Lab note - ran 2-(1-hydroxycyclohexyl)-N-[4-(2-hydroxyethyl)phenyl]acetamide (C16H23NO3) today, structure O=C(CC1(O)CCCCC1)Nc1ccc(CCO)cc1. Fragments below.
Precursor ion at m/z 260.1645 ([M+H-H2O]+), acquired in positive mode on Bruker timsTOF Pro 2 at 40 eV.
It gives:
peaks <- data.frame(mass_to_charge = c(77.0393, 79.0552, 81.0707, 91.0548, 95.0867, 103.0544, 106.0654, 118.0653, 120.0811, 121.0652, 136.0764, 218.1536),
  i = c(0.24, 0.16, 0.08, 0.11, 0.08, 0.12, 1.00, 0.20, 0.53, 0.05, 0.10, 0.04))
